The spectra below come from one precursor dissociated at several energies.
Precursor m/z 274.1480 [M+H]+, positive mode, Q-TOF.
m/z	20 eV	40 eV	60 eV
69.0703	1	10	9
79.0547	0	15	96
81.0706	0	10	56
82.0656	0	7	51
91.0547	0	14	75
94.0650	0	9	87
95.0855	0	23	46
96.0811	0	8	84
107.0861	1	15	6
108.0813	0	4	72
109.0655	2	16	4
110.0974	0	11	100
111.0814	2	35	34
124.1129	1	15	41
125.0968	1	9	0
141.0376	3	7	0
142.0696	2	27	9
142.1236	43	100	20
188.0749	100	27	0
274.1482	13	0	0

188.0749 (C8H14NO2S+) is most intense at low collision energy but is overtaken by 110.0974 (C7H12N+) at high collision energy.
fragments	188.0749 C8H14NO2S+, 142.1236 C8H16NO+, 142.0696 C7H12NS+, 124.1129 C8H14N+, 111.0814 C7H11O+, 110.0974 C7H12N+, 109.0655 C7H9O+, 108.0813 C7H10N+
formula	C13H23NO3S
smiles	CC1(C)CN(S(=O)(=O)CC2CCC2)C2COCC21
